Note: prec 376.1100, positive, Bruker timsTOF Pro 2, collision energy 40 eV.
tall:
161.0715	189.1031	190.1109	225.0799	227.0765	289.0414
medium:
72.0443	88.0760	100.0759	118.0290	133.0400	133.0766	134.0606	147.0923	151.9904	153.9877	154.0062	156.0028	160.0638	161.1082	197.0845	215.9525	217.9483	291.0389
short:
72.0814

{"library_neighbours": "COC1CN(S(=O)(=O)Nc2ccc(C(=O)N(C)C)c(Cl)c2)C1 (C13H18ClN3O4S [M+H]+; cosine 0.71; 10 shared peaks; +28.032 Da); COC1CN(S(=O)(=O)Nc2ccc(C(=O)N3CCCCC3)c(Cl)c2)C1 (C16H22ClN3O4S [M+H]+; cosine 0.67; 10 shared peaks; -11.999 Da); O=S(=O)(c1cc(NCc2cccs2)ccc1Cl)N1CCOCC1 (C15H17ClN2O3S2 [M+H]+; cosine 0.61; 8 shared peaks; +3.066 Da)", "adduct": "[M+H]+", "candidate_formulas": "C15H22ClN3O4S (+2.0 ppm), C10H23Cl2N7O2S (+4.3 ppm), C19H11F2N7 (-4.5 ppm), C11H26N3O5PS2 (-6.5 ppm); 126 CHNOPSFCl formulas within 10 ppm", "formula": "C15H22ClN3O4S", "fragments": "289.0414 C11H14ClN2O3S+; 225.0799 C11H14ClN2O+; 161.0715 C9H9N2O+", "rdbe": "6", "smiles": "CCN(CC)C(=O)c1ccc(NS(=O)(=O)N2CC(OC)C2)cc1Cl"}
